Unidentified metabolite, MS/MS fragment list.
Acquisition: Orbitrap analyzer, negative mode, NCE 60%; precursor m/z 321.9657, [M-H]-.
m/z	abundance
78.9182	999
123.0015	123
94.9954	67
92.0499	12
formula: C12H10BrN3OS
smiles: O=C(NN=Cc1ccc(Br)s1)Nc1ccccc1
